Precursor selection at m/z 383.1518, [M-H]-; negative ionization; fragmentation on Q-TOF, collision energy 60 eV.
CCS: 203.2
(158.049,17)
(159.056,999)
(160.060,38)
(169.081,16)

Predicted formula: C23H20N4O2. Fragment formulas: 159.056 C9H7N2O-. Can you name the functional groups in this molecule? amide; benzene ring; pyridine; pyrimidine. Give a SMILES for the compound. Cc1cccc2c(=O)n(CCC(=O)Nc3ccc(-c4ccccc4)cn3)cnc12.
